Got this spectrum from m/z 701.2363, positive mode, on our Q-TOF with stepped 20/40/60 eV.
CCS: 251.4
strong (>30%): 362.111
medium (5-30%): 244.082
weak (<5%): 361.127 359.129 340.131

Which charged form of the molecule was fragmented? [2M+Na]+. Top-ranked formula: C18H17N3O4. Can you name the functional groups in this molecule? amide; nitrile; benzene ring; furan. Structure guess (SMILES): CNC(=O)C1CN(C(=O)c2ccc(COc3ccccc3C#N)o2)C1.
